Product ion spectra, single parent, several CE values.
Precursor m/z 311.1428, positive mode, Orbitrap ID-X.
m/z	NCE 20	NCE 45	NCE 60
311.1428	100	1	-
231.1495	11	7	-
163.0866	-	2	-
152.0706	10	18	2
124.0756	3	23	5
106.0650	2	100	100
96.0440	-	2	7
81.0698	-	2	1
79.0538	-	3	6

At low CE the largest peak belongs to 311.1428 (C15H23N2O3S+); by high CE, 106.0650 (C7H8N+) is largest.
Q: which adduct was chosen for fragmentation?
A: [M+H]+
Q: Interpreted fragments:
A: 231.1495 C14H19N2O+; 124.0756 C7H10NO+; 106.0650 C7H8N+
Q: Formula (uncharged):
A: C15H22N2O3S
Q: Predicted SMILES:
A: CCc1cccnc1C(=O)N1CCCC(S(C)(=O)=O)CC1
